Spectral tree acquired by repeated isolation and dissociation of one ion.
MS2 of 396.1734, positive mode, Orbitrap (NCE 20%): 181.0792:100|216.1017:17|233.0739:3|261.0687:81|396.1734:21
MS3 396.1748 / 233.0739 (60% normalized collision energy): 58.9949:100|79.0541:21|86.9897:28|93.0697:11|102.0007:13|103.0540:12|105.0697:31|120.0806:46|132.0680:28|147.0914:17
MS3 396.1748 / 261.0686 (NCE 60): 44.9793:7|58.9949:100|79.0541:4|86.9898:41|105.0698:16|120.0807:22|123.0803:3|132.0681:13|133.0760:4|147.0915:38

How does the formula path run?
C22H26N3O2S+, minus C10H13NO gives C12H13N2OS+
C22H26N3O2S+, minus C9H13N gives C13H13N2O2S+
- Fragmented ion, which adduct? [M+H]+
- What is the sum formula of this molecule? C22H25N3O2S
- Report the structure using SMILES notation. Cc1cc(C)c(NC(=O)CC2SC(Nc3ccc(C)c(C)c3)=NC2=O)c(C)c1
